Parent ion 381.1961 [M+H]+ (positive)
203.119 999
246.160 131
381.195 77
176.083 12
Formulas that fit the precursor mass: C18H28N4O3S (+1.6 ppm), C15H26F2N4O5 (+4.5 ppm), C11H28F3N6O3P (-6.4 ppm), C10H27ClF2N8O3 (+6.7 ppm), C13H26ClFN8O2 (+9.7 ppm); 64 CHNOPSFCl formulas within 10 ppm
So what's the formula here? C18H28N4O3S
Fragment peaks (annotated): 246.160 C14H20N3O+, 203.119 C12H15N2O+
Double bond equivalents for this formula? 7
Structural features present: amide; sulfone; tertiary amine; pyridine
In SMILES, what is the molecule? O=C(NCCN1CCS(=O)(=O)CC1)c1ccc(N2CCCCCC2)nc1
Which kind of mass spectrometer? Bruker timsTOF Pro 2
Collision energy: 40 eV
CCS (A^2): 195.2
